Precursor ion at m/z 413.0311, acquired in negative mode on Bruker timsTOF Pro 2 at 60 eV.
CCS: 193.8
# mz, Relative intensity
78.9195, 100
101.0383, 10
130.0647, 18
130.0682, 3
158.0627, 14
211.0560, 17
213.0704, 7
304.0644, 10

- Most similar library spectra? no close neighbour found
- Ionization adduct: [M-H]-
- Formula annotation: C20H16BrFN2O2
- Peak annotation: 130.0647 C9H8N-, 101.0383 C8H5-, 78.9195 Br-
- Anyone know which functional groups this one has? amide, benzene ring, pyridine, aryl fluoride, aryl bromide
- Molecular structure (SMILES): c1cc(Br)c(F)cc1C1CC1NC(=O)c1cn(C)c(=O)c2ccccc12
